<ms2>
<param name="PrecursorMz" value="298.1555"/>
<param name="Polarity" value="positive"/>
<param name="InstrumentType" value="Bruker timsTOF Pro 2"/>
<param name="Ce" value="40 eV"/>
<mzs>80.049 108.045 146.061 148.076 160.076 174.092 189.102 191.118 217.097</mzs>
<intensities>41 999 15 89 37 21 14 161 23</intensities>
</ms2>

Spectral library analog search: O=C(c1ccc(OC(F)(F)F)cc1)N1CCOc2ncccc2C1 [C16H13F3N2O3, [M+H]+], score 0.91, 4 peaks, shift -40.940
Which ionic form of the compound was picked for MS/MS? [M+H]+
Exact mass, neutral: 297.1477
Chemical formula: C17H19N3O2
SMILES: Cc1c[nH]cc1C(=O)N1CC2CC(C1)c1cccc(=O)n1C2
